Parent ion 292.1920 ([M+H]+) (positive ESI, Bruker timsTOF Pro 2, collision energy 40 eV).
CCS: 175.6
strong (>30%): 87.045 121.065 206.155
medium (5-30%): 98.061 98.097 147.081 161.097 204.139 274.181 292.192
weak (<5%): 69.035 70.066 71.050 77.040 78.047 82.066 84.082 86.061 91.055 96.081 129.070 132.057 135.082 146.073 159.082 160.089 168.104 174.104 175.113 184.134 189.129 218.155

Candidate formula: C17H25NO3. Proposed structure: COc1ccc(CC2CCN(CCCC(=O)O)CC2)cc1.
